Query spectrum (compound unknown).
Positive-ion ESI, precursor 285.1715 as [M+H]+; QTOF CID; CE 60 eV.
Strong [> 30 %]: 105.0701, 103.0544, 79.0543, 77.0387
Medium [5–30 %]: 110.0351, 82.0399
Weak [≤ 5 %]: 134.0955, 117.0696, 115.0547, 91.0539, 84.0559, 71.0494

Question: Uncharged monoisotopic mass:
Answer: 284.1637
Question: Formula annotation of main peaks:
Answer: 110.0351 C4H4N3O+, 105.0701 C8H9+, 103.0544 C8H7+, 79.0543 C6H7+, 77.0387 C6H5+
Question: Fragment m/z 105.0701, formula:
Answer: C8H9+
Question: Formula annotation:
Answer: C16H20N4O
Question: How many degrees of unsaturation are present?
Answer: 9
Question: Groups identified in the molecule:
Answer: urea; benzene ring; pyrazole
Question: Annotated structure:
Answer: C(=O)(Nc1cn[nH]c1)N(CC1CC1)C(C)c1ccccc1
